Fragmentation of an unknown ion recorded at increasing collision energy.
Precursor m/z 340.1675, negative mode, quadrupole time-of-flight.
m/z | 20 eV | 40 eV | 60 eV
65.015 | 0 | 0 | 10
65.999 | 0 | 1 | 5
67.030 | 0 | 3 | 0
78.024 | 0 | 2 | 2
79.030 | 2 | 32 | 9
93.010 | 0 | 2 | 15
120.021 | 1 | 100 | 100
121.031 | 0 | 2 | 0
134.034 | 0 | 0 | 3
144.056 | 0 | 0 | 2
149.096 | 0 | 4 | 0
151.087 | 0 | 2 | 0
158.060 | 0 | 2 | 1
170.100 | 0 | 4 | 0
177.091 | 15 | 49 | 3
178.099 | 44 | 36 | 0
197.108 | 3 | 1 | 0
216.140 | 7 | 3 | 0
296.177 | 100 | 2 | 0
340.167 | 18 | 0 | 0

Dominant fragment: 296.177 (C18H22N3O-) at low energy, 120.021 (C5H2N3O-) at high energy.
Precursor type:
[M-H]-
Fragment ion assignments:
296.177 C18H22N3O-; 178.099 C9H12N3O-; 120.021 C5H2N3O-; 93.010 C4HN2O-; 79.030 C4H3N2-
State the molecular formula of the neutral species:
C19H23N3O3
Output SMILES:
Cc1cccc(C)c1CN(CC(C)C)C(=O)c1cnc(C(=O)O)cn1
